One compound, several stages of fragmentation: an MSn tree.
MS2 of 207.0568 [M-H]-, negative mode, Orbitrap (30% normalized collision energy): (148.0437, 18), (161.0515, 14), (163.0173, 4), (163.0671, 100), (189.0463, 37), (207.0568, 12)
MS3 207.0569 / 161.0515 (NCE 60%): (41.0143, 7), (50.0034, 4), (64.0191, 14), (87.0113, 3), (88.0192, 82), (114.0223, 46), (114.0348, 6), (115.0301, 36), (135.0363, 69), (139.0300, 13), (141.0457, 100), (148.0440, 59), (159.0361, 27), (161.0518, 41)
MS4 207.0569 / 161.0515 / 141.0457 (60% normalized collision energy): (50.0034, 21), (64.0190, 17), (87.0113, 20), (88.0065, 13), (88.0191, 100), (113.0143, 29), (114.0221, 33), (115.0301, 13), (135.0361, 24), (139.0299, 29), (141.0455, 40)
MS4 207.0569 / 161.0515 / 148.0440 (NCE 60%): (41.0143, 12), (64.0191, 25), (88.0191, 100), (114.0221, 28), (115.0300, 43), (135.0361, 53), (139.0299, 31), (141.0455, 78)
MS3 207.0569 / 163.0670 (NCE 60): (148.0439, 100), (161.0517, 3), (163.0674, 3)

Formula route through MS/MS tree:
C10H8FN2O2-, minus CH2O2 gives C9H6FN2-, minus FH gives C9H5N2-
C10H8FN2O2-, minus CH2O2 gives C9H6FN2-, minus CH gives C8H5FN2-
C10H8FN2O2-, minus CO2 gives C9H8FN2-
{"formula": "C10H9FN2O2", "smiles": "O=C(O)CCc1nc2c(F)cccc2[nH]1"}
